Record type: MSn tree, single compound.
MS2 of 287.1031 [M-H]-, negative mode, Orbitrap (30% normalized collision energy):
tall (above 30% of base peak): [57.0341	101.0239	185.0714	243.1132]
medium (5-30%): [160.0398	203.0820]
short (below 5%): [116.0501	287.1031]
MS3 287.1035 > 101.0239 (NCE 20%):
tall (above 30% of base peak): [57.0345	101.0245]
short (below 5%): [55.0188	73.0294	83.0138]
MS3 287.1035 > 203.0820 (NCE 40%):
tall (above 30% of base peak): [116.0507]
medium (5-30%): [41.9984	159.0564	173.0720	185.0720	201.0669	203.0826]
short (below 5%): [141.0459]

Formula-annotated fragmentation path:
C15H15N2O4- -(C11H10N2O)-> C4H5O3-
C15H15N2O4- -(C4H4O2)-> C11H11N2O2-
Question: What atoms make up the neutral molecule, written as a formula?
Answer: C15H16N2O4
Question: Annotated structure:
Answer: C(=O)(c1cccc2cc[nH]c12)N1CCOCC1CC(=O)O
